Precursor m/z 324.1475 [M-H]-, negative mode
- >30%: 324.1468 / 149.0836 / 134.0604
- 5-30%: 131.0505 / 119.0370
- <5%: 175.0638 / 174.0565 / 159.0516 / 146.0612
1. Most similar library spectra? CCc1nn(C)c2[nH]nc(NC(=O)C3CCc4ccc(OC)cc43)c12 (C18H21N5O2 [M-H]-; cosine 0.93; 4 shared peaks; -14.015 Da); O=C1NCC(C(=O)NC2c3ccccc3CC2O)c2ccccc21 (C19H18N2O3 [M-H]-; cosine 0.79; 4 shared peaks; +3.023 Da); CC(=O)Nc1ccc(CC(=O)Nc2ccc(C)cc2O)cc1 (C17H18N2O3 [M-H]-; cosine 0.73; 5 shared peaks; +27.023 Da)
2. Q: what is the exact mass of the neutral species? 325.1539
3. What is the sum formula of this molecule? C17H19N5O2
4. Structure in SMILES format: CCc1nn(C)c2n[nH]c(NC(=O)C3CCc4cccc(O)c43)c12
5. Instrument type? Bruker timsTOF Pro 2
6. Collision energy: 20/40/60 eV combined
7. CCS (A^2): 182.9
